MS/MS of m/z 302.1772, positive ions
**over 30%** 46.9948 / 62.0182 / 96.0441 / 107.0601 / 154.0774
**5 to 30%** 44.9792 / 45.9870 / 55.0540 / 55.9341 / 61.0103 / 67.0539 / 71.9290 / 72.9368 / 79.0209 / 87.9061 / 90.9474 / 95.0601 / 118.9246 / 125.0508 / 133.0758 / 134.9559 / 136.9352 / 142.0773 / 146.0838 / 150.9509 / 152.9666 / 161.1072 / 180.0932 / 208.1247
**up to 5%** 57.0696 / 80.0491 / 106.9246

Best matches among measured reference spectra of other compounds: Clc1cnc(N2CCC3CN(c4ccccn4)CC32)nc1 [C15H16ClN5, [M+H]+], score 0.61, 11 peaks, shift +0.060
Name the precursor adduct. [M+H]+
Mass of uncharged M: 301.1703
Candidate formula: C16H20FN5
Functional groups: pyridine, pyrrolidine, pyrimidine, aryl fluoride
Output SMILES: c1cccnc1NCC1CCN(c2ncnc(CC)c2F)C1
Instrument: Orbitrap ID-X
CE: NCE 60%
